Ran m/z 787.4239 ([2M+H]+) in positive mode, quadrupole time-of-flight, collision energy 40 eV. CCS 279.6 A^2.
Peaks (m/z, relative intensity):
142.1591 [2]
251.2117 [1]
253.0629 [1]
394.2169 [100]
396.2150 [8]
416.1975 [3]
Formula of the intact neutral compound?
C20H31N3O3S
From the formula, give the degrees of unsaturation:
7
Which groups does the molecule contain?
amide, sulfonamide, pyridine, piperidine, pyrrolidine
In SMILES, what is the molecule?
CCC(C)(C)C1CCCN1C(=O)C1CCN(S(=O)(=O)c2cccnc2)CC1
